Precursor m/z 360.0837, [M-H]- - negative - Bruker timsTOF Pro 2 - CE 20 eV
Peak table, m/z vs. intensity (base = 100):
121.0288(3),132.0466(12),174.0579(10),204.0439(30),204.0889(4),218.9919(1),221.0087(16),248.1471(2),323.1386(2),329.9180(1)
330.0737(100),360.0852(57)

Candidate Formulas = C14H17F2N3O4S (+0.5 ppm), C15H21FNO4PS (-0.9 ppm), C12H19N5O4S2 (+8.7 ppm); 108 CHNOPSFCl formulas within 10 ppm
Formula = C14H17F2N3O4S
Precursor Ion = C14H16F2N3O4S-
Fragments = 330.0737 C13H14F2N3O3S-; 221.0087 C8H7F2O3S-; 204.0439 C6H10N3O3S-
Smiles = CCCn1c(CO)nnc1S(=O)(=O)Cc1ccccc1OC(F)F
